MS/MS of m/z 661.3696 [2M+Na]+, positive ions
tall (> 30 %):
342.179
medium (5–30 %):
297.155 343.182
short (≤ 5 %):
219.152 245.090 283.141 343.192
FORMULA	C17H25N3O3
PRECURSOR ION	C34H50N6NaO6+
SMILES	C(NC(=O)CC(NC(C)=O)c1ccc(C)cc1)(C(N)=O)C(C)C
INSTRUMENT	Bruker timsTOF Pro 2
COLLISION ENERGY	60 eV
CCS	234.8
